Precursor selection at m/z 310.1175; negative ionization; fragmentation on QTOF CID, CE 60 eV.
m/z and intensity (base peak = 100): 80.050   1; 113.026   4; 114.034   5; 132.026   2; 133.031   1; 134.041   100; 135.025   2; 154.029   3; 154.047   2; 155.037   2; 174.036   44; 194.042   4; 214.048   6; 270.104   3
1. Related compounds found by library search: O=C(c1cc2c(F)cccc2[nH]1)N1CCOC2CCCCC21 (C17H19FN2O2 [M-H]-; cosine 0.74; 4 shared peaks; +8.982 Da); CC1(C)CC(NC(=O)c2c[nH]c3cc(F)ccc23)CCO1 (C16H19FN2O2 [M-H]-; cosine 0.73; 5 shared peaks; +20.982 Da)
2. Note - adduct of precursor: [M-H]-
3. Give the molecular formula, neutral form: C15H16F3N3O
4. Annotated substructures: amide, benzene ring, pyrazole, trifluoromethyl
5. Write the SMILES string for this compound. Cc1cc(NC(=O)CCc2cnn(C)c2)ccc1C(F)(F)F
